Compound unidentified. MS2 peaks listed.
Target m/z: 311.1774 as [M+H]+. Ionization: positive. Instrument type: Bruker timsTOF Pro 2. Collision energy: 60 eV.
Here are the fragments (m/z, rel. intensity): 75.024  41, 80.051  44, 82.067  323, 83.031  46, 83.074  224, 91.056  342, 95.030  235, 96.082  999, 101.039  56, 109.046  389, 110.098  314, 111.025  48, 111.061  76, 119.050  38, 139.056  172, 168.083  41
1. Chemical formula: C16H23FN2O3
2. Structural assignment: CN(CC(=O)O)C1CCN(CCOc2ccccc2F)CC1
